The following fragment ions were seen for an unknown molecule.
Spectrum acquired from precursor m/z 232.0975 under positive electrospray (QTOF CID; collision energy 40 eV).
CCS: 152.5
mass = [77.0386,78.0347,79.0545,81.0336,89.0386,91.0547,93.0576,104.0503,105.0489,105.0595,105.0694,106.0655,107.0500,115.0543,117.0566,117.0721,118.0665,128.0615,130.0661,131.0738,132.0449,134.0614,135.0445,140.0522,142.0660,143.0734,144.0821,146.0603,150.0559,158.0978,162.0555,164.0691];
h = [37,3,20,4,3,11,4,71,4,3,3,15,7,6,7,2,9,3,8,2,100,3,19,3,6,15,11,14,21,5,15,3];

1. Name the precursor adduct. [M+H-CH3OH]+
2. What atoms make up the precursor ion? C13H14NO3+
3. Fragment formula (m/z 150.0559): C8H8NO2+
4. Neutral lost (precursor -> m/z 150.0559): C5H6O
5. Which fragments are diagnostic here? 77.0386 = phenyl
6. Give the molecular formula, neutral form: C14H17NO4
7. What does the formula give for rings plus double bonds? 7
8. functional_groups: carboxylic acid; amide; methoxy; benzene ring
9. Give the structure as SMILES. COC(C(=O)Nc1ccc(C)c(C(=O)O)c1)C1CC1
